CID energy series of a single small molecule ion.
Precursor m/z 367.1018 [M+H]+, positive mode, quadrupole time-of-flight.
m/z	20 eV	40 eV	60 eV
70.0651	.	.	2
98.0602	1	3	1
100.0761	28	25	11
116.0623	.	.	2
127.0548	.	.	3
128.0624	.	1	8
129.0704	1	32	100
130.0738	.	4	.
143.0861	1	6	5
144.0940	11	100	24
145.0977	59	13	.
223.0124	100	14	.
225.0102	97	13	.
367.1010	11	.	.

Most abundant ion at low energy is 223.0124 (C11H12Br+); at high energy it is 129.0704 (C10H9+).
1. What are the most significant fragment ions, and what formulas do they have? 223.0124 C11H12Br+, 145.0977 C6H13N2O2+, 144.0940 C11H12+, 129.0704 C10H9+, 100.0761 C5H10NO+
2. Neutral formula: C17H23BrN2O2
3. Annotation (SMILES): NC1(C(=O)NC2CCCCc3cc(Br)ccc32)CCOCC1
